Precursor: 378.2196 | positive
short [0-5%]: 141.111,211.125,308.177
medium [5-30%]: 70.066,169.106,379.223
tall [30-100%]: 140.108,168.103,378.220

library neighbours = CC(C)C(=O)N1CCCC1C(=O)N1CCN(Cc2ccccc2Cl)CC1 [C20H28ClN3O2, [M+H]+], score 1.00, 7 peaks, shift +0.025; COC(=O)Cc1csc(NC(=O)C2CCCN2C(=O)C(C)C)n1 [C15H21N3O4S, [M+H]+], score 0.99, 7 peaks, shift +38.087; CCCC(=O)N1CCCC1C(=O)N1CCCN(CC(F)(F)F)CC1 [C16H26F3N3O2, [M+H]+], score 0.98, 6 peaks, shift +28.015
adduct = [M+H]+
neutral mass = 377.2115
formula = C20H28FN3O3
fragments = 211.125 C11H16FN2O+, 140.108 C8H14NO+, 70.066 C4H8N+
rdbe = 8
groups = amide; methoxy; aniline nitrogen; benzene ring; piperazine; pyrrolidine; aryl fluoride
smiles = COc1cc(F)ccc1N1CCN(C(=O)C2CCCN2C(=O)C(C)C)CC1
instrument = Bruker timsTOF Pro 2
collision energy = 20 eV
ccs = 185.5
